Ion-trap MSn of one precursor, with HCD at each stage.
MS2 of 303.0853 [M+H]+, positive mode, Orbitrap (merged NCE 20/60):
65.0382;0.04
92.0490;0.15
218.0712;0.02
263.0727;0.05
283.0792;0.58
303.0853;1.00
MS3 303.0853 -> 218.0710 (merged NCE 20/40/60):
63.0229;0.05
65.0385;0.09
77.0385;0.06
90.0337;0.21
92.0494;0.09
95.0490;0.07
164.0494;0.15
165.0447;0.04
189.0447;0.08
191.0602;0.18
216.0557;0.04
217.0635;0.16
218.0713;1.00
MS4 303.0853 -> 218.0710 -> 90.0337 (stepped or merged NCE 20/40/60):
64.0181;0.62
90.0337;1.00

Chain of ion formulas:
C15H10F3N4+ -(CH2F3N)-> C14H8N3+
Formula: C15H9F3N4
Smiles: FC(F)(F)c1nc2ccc(-c3nc4ccccc4[nH]3)cc2[nH]1
